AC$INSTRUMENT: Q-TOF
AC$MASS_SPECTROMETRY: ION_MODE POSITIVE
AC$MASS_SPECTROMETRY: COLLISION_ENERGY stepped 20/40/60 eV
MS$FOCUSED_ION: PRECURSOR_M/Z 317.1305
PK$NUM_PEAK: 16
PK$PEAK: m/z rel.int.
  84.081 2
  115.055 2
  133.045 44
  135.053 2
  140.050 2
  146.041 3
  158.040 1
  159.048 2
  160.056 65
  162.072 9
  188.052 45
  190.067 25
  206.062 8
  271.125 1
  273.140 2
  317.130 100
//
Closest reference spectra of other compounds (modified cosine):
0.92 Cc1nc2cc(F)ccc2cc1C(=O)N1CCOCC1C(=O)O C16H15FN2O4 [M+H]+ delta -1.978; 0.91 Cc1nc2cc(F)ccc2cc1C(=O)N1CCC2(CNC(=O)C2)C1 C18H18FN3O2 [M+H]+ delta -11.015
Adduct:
[M+H]+
Q: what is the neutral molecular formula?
C17H17FN2O3
Main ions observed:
190.067 C11H9FNO+; 188.052 C11H7FNO+; 160.056 C10H7FN+
Do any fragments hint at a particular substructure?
84.081 = tetrahydropyridinium (piperidine type)
Please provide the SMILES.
Cc1nc2cc(F)ccc2cc1C(=O)N1CCCCC1C(=O)O
